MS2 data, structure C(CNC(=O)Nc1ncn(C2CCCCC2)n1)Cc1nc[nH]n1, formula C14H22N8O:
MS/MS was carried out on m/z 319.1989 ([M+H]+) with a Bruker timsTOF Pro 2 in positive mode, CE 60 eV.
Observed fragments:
111.030 / 100 <C3H3N4O+>; 110.072 / 56 <C5H8N3+>; 85.051 / 12 <C2H5N4+>; 82.040 / 8 <C3H4N3+>
Collision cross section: 185.7
